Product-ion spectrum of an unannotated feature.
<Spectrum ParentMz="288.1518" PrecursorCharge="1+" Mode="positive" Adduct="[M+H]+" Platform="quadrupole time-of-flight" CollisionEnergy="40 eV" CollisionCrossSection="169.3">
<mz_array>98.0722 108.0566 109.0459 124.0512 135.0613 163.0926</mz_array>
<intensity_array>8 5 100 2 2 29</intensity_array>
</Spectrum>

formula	C16H18FN3O
smiles	C1CCC(C(=O)Nc2ccn(C)n2)(c2cccc(F)c2)C1
name	1-(3-fluorophenyl)-N-(1-methyl-1H-pyrazol-3-yl)cyclopentane-1-carboxamide
